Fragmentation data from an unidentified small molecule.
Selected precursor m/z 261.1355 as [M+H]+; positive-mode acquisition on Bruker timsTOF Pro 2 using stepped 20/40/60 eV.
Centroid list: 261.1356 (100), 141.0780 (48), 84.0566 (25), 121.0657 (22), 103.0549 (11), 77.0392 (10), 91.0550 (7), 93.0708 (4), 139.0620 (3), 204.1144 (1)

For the [M+H]+ case the neutral comes to 261.1355 - 1.0073 = 260.1282 Da.
Neutral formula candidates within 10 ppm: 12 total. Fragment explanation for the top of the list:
C10H17FN4O3 -0.9 ppm, 100%
C11H21N2O3P -2.9 ppm, 92%
C13H16N4O2 +3.5 ppm, 100%
C10H20N4O2S -9.5 ppm, 92%
Parsimony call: C13H16N4O2 (+3.5 ppm, RDBE 8) beats C10H17FN4O3, which covers the fragments equally but needs more heteroatom kinds.
Fragment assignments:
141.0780 C5H9N4O+, loss of C8H8O
121.0657 C8H9O+, loss of C5H8N4O
103.0549 C8H7+, loss of C5H10N4O2
93.0708 C7H9+, loss of C6H8N4O2
91.0550 C7H7+, loss of C6H10N4O2; benzyl/tropylium
84.0566 C3H6N3+, loss of C10H11NO2
77.0392 C6H5+, loss of C7H12N4O2; phenyl
Conclusion: N-[1-(3-hydroxyphenyl)ethyl]-N,1-dimethyl-1H-1,2,3-triazole-5-carboxamide, C13H16N4O2, CC(c1cccc(O)c1)N(C)C(=O)c1cnnn1C.
